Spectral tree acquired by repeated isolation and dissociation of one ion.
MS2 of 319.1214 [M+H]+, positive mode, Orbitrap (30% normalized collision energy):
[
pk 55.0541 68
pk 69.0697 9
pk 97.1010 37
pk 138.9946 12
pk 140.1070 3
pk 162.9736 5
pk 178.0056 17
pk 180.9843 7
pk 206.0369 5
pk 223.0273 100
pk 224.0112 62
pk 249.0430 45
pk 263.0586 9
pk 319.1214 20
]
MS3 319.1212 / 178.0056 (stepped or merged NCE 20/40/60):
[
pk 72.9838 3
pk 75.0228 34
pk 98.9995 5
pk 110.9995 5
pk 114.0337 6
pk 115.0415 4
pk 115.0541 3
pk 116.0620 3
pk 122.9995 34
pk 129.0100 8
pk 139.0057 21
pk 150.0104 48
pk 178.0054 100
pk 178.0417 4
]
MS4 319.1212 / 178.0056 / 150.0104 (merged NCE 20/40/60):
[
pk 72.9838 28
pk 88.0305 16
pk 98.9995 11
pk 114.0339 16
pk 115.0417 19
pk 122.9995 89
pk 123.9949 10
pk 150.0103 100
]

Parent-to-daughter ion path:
C17H20ClN2O2+, minus C8H15NO gives C9H5ClNO+, minus CO gives C8H5ClN+
Anyone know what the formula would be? C17H19ClN2O2. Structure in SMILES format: CC1CCCC(C)N1C(=O)c1cc(-c2ccccc2Cl)on1.
